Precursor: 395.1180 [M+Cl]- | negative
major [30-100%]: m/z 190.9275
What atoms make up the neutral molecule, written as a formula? C19H21FN2O4
Instrument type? Orbitrap ID-X
CE: NCE 20%
